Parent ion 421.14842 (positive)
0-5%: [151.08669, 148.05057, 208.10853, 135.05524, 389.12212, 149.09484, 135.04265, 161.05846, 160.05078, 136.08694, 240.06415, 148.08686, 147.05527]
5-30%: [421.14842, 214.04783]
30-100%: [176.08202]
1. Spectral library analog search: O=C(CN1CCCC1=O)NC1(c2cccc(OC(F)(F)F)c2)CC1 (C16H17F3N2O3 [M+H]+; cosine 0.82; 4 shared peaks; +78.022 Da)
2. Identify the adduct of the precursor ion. [M+H]+
3. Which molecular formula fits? C20H19F3N4O3
4. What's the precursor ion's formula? C20H20F3N4O3+
5. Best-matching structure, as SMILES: COCCN(C)c1ccc(NC(=O)c2nc(-c3ccccc3)oc2C(F)(F)F)cn1
6. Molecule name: DGAT1-IN-3
7. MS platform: Orbitrap ID-X
8. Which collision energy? stepped or merged NCE 20/45/60
